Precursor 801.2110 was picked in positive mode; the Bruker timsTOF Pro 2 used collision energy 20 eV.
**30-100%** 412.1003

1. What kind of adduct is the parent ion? [2M+Na]+
2. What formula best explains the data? C18H14F3N5O2
3. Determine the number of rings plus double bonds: 13
